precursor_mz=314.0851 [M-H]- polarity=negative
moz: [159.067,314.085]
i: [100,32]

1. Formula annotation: C15H11F2N5O
2. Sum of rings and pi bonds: 12
3. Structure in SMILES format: O=C(Nc1ccc(F)c(F)c1)c1ccc2nnc(C3CC3)n2n1
4. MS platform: Orbitrap ID-X
5. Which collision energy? 20% (normalized)
